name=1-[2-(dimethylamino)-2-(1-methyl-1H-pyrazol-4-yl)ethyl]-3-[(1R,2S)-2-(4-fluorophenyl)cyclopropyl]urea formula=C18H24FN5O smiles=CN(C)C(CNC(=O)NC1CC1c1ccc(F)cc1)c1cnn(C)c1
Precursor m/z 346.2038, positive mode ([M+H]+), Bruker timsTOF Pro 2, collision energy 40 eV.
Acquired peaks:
    (83.061, 166) C4H7N2+
    (95.061, 241) C5H7N2+
    (97.077, 141) C5H9N2+
    (109.045, 718) C7H6F+
    (115.055, 146) C9H7+
    (123.058, 55) C6H7N2O+
    (124.087, 948) C6H10N3+
    (132.056, 52) C7H6N3+
    (133.045, 77) C9H6F+
    (135.061, 714) C9H8F+
    (137.064, 36) C8H8FN+
    (150.067, 400) C7H8N3O+
    (152.088, 1000) C9H11FN+
